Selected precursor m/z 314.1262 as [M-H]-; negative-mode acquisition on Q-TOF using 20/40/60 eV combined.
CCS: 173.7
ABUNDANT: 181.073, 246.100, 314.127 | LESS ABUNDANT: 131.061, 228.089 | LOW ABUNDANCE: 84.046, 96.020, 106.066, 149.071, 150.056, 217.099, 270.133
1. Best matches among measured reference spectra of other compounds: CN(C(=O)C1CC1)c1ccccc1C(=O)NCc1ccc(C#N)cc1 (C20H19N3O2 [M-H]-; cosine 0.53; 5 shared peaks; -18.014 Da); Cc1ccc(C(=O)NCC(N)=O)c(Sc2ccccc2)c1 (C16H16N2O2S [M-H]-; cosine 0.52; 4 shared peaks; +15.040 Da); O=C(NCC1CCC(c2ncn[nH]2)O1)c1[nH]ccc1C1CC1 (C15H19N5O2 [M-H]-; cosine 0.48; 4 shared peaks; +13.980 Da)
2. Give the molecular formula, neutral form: C15H17N5O3
3. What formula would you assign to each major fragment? 246.100 C11H12N5O2-; 228.089 C11H10N5O-; 131.061 C8H7N2-
4. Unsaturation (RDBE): 10
5. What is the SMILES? c1cccc(N(C)C(=O)C2CC2)c1C(=O)NCc1n[nH]c(=O)[nH]1
